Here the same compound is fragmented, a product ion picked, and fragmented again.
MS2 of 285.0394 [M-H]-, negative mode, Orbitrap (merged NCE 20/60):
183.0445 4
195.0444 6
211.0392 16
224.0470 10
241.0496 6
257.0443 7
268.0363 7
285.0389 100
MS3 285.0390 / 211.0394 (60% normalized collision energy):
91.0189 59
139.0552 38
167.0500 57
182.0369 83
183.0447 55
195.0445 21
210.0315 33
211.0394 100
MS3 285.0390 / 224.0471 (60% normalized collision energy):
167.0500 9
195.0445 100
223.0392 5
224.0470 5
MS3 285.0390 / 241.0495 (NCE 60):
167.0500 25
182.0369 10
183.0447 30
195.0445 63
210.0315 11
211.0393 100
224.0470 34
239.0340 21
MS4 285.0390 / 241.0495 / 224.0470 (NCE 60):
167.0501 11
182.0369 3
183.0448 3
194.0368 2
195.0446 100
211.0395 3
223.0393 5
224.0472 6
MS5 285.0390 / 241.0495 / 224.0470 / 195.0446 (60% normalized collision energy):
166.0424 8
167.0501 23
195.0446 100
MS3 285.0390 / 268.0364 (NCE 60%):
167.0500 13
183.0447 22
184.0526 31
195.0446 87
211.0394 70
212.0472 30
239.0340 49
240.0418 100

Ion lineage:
C15H9O6-, minus C2H2O3 gives C13H7O3-
C15H9O6-, minus CHO3 gives C14H8O3-
C15H9O6-, minus CO2 gives C14H9O4-, minus HO gives C14H8O3-, minus CHO gives C13H7O2-
C15H9O6-, minus HO gives C15H8O5-
Formula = C15H10O6
Np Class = Polyketides / Polycyclic aromatic polyketides / Anthraquinones and anthrones
Smiles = O=C1c2cc(O)cc(O)c2C(=O)c2c(O)cc(CO)cc21
Name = Citreorosein
Reported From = Hamigera avellanea, Rumex nepalensis and others
